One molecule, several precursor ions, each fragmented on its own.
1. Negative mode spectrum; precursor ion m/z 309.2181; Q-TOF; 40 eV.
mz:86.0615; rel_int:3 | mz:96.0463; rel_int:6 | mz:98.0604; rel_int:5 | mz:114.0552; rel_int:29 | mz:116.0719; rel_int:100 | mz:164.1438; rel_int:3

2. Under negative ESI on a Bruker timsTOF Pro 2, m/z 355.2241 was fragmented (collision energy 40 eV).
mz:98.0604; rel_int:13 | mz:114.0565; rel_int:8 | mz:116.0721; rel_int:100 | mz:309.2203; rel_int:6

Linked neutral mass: 310.2254 from 309.2181 as [M-H]-; 310.2259 from 355.2241 as [M+HCOO]-
{"formula": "C17H30N2O3", "fragments": "from the [M-H]- precursor, 116.0719 C5H10NO2-, 114.0552 C5H8NO2-, 98.0604 C5H8NO-, 96.0463 C5H6NO-, 86.0615 C4H8NO-", "smiles": "O=C(NC1CCC2(CCCCC2)CC1)N1CC(O)CC1CO"}
